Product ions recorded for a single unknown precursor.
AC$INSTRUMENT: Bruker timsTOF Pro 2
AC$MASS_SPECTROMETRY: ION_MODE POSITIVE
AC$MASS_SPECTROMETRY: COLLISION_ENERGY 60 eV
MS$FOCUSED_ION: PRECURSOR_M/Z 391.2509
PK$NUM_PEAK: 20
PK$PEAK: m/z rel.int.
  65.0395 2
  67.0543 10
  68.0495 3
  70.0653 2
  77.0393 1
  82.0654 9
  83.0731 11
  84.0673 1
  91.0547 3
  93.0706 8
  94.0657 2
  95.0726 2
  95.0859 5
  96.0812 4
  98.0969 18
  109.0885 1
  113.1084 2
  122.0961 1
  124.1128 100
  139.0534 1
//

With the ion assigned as [M+H]+, the free molecule has mass 391.2509 - 1.0073 = 390.2436.
Elemental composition C21H31FN4O2 (+1.3 ppm, RDBE 8), picked from 39 formulas within 10 ppm.
Sub-formulas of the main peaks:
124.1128 C8H14N+, loss of C13H18FN3O2
98.0969 C6H12N+, loss of C15H20FN3O2
83.0731 C5H9N+, loss of C16H23FN3O2
82.0654 C5H8N+, loss of C16H24FN3O2
67.0543 C5H7+, loss of C16H25FN4O2
Bond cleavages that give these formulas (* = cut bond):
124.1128 *C1CC2CCC(C1)N2C
83.0731 *C1CCC(*)N1C
82.0654 *C1CCC(*)N1C
Conclusion: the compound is COc1ccc(CNC(=O)N2CCN(C3CC4CCC(C3)N4C)CC2)cc1F, formula C21H31FN4O2.
